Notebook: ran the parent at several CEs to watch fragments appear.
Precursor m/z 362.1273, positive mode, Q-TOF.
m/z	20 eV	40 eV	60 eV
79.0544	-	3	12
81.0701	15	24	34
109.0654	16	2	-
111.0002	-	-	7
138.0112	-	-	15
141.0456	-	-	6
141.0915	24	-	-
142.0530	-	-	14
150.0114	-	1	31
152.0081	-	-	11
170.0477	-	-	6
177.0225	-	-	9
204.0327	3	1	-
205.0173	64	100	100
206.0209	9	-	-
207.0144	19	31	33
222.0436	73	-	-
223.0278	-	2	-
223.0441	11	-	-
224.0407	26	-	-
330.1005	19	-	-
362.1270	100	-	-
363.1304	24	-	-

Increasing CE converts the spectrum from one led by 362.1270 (C18H21ClN3O3+) to one led by 205.0173 (C10H6ClN2O+).
Question: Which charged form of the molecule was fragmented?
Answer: [M+H]+
Question: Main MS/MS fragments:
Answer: 330.1005 C17H17ClN3O2+, 222.0436 C10H9ClN3O+, 205.0173 C10H6ClN2O+, 142.0530 C9H6N2+, 141.0915 C8H13O2+, 109.0654 C7H9O+, 81.0701 C6H9+, 79.0544 C6H7+
Question: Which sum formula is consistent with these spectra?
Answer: C18H20ClN3O3
Question: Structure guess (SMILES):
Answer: COC(=O)C1CCC(NC(=O)c2cn(-c3cccc(Cl)c3)cn2)CC1
